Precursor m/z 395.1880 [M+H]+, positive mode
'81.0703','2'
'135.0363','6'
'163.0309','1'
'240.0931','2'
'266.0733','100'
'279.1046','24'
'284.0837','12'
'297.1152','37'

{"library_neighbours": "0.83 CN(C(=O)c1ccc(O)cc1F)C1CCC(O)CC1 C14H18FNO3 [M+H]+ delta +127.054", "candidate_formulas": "C16H31ClN4O3S (+0.5 ppm), C22H23FN4O2 (+0.6 ppm), C18H32Cl2F4 (-2.5 ppm), C19H29F3O3S (+4.5 ppm), C12H27FN10S2 (-9.7 ppm); 99 CHNOPSFCl formulas within 10 ppm", "formula": "C22H23FN4O2", "fragments": "297.1152 C16H14FN4O+, 279.1046 C16H12FN4+, 266.0733 C15H9FN3O+", "groups": "amide; alcohol; benzene ring; aryl fluoride", "smiles": "CN(C(=O)c1nc(-c2ccccc2)n(-c2ccc(F)cc2)n1)C1CCC(O)CC1", "instrument": "Bruker timsTOF Pro 2", "collision_energy": "40 eV", "ccs": "197.6"}
